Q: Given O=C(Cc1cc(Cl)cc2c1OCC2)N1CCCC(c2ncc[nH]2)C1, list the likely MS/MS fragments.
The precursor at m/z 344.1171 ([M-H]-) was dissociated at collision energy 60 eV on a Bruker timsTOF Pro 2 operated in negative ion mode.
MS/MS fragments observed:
major (30-100%):
150.104 [C8H12N3-]
moderate (5-30%):
93.046 [C5H5N2-], 148.088 [C8H10N3-]
minor (0-5%):
80.038 [C4H4N2-], 81.046 [C4H5N2-], 193.006 [C10H6ClO2-]
